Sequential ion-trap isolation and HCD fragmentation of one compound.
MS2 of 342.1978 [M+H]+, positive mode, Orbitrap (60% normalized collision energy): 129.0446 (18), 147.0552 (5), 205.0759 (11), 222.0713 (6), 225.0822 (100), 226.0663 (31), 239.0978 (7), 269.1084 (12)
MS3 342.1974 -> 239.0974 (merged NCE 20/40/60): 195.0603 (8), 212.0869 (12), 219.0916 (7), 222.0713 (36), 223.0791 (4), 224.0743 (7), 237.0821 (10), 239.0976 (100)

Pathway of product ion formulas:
C20H25FN3O+ -(C5H13NO)-> C15H12FN2+
Q: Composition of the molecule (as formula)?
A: C20H24FN3O
Q: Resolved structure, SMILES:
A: CCN(CC)CCN1C(=O)c2ccccc2NC1c1cccc(F)c1
